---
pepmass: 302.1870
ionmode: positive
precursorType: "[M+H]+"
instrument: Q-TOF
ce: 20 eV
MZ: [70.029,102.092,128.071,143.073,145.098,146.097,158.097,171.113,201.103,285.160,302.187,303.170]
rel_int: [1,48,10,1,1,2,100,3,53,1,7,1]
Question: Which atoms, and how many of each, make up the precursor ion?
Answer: C17H24N3O2+
Question: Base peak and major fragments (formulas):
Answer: 201.103 C12H13N2O+; 158.097 C11H12N+; 128.071 C6H10NO2+; 102.092 C5H12NO+
Question: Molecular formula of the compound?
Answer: C17H23N3O2
Question: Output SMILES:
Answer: Cc1cccc2[nH]cc(CCNC(=O)N3CCOC(C)C3)c12
